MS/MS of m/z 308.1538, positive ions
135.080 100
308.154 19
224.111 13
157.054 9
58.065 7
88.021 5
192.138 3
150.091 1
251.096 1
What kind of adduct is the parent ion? [M+H]+. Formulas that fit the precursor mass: C14H21N5OS (-0.5 ppm), C9H21F4N5S (+3.7 ppm), C13H25NO5S (+3.8 ppm), C11H22FN5O2S (-4.2 ppm), C16H22ClN3O (+4.5 ppm); 11 CHNOPSFCl formulas within 5 ppm. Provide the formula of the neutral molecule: C14H21N5OS. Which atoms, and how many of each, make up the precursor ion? C14H22N5OS+. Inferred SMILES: CCOc1cccc(CNCCCSc2nnnn2C)c1. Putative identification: N-(3-ethoxybenzyl)-N-{3-[(1-methyl-1H-tetraazol-5-yl)sulfanyl]propyl}amine. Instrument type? Orbitrap ID-X. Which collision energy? 20% (normalized).
